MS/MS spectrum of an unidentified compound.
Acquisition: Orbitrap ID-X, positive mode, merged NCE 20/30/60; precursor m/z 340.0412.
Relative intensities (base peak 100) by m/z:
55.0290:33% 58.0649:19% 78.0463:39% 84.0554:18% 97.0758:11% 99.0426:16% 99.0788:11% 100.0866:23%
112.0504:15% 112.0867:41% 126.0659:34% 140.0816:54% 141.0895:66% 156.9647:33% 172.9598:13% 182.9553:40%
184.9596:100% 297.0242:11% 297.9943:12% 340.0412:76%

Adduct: [M+H]+
Formula: C12H14BrN5O2
Smiles: CCCn1nnnc1NC(=O)COc1ccc(Br)cc1
